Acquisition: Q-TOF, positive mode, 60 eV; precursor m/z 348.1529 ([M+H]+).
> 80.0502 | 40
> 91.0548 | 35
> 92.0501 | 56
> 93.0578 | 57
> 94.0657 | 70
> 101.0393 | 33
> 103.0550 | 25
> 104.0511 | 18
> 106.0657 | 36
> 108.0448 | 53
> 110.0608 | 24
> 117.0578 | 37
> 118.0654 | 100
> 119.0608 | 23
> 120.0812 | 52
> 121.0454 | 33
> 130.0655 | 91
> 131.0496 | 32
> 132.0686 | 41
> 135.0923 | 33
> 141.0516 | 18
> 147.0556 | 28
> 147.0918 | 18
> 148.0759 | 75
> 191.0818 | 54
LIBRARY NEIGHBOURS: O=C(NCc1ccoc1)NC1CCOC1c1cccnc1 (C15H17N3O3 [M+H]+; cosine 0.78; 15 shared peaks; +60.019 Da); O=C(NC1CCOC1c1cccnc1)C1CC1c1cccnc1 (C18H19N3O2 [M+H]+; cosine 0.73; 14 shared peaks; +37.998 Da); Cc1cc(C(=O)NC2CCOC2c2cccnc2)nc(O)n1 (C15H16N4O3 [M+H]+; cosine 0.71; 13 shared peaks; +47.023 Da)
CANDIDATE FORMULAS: C15H20F3N3O3 (-0.2 ppm), C17H24ClF2NO2 (-2.1 ppm), C18H19F2N3O2 (+3.1 ppm), C17H27ClFNOS (-8.5 ppm), C10H21N9O3S (-9.2 ppm); 62 CHNOPSFCl formulas within 10 ppm
FORMULA: C18H19F2N3O2
PRECURSOR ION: C18H20F2N3O2+
SMILES: O=C(NCCc1cc(F)ccc1F)NC1CCOC1c1cccnc1
NAME: rac-1-[2-(2,5-difluorophenyl)ethyl]-3-[(2R,3S)-2-(pyridin-3-yl)oxolan-3-yl]urea
